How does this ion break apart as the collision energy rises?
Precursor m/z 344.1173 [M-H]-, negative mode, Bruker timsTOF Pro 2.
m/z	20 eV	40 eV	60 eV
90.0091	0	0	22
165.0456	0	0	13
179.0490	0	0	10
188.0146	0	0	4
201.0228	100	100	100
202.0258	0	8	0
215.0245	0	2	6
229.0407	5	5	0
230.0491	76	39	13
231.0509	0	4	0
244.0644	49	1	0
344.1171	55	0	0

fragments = 244.0644 C13H11ClN3-; 230.0491 C12H9ClN3-; 201.0228 C11H6ClN2-; 165.0456 C11H5N2-
formula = C18H20ClN3O2
smiles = Cc1cc(Cl)c2ncc(C#N)c(N(C)CC3(O)CCOCC3)c2c1
